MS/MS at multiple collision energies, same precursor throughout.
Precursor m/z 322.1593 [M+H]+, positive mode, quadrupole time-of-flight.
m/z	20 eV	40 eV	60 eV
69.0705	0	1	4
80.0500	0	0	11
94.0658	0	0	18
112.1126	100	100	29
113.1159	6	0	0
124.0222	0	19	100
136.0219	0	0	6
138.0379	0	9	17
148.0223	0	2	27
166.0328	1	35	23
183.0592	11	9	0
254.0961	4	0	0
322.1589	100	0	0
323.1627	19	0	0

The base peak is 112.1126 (C7H14N+) when the collision energy is low and 124.0222 (C6H6NS+) when it is high.
fragments	183.0592 C8H11N2OS+, 166.0328 C8H8NOS+, 148.0223 C8H6NS+, 138.0379 C7H8NS+, 124.0222 C6H6NS+, 112.1126 C7H14N+, 94.0658 C6H8N+, 80.0500 C5H6N+
formula	C16H23N3O2S
smiles	CN(CC(=O)Nc1ccccc1SCC(N)=O)C1CCCC1
